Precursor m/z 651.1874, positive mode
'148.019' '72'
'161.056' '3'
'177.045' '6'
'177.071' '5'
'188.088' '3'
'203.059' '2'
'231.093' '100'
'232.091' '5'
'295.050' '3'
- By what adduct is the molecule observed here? [2M+H]+
- Molecular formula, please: C14H16FN3O3S
- Rings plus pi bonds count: 8
- Structure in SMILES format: CNS(=O)(=O)C1CCCN(C(=O)c2ccc(F)c(C#N)c2)C1
- Which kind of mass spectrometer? Bruker timsTOF Pro 2
- CE: 60 eV
- Collision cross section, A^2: 229.3
